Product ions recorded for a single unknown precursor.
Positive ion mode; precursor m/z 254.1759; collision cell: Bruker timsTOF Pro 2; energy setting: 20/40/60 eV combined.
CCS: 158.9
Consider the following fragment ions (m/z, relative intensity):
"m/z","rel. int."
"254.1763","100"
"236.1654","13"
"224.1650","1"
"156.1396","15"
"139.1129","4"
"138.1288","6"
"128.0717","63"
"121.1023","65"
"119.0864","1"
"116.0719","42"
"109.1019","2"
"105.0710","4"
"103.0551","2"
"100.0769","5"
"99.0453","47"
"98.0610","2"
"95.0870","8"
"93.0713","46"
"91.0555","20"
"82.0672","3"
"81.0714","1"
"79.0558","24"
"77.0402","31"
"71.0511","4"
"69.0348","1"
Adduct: [M+H]+
Neutral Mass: 253.1678
Precursor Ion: C14H24NO3+
Fragments: 128.0717 C6H10NO2+; 121.1023 C9H13+; 116.0719 C5H10NO2+; 99.0453 C5H7O2+; 93.0713 C7H9+; 91.0555 C7H7+; 79.0558 C6H7+; 77.0402 C6H5+
Formula: C14H23NO3
Rdbe: 4
Groups: amide, alcohol
Smiles: O=C(C1CCOC1)N1CCC12CCC(CO)CC2
